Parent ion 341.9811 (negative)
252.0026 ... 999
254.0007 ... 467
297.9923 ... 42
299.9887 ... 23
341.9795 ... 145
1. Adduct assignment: [M-H]-
2. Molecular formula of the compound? C13H14BrNO3S
3. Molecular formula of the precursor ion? C13H13BrNO3S-
4. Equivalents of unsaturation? 7
5. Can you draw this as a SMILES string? Cc1cc(Br)ccc1C(=O)NC1(C(=O)O)CCSC1
6. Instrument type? Bruker timsTOF Pro 2
7. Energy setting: 20 eV
8. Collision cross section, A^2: 172.1
